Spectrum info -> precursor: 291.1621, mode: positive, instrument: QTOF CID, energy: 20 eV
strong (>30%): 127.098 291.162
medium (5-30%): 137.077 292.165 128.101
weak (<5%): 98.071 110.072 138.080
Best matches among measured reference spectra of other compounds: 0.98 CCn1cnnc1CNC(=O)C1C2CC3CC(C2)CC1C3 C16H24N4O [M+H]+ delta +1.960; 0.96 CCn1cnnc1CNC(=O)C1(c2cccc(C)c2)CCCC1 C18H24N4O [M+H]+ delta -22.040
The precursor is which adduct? [M+H]+
Mass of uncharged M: 290.1543
Which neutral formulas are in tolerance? C7H21ClF2N8 (+0.9 ppm), C15H19FN4O (+1.8 ppm), C10H19F5N4 (+6.3 ppm), C12H23FN4OS (-9.8 ppm); 17 CHNOPSFCl formulas within 10 ppm
Chemical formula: C15H19FN4O
What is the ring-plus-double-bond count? 8
SMILES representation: CCn1cnnc1CNC(=O)C(C)(C)c1ccc(F)cc1
